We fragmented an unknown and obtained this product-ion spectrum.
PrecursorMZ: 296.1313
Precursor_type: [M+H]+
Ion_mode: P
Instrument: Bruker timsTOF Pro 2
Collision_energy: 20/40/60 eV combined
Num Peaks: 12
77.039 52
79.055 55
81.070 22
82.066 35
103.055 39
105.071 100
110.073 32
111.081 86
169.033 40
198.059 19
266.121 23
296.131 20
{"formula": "C15H21NO3S", "smiles": "CCc1cccc(S(=O)(=O)NC2CC23CCOCC3)c1", "name": "3-ethyl-N-{6-oxaspiro[2.5]octan-1-yl}benzene-1-sulfonamide"}
